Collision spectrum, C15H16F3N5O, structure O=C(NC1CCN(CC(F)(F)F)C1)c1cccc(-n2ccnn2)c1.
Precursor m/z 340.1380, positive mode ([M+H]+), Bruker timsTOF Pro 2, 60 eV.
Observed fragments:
Short: 83.011 [C2H2F3+], 90.034 [C6H4N+], 152.068 [C6H9F3N+]
Medium: 144.045 [C9H6NO+], 110.022 [C3H3F3N+], 74.016, 104.026
Tall: 116.050, 89.039, 75.024
CCS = 180.3
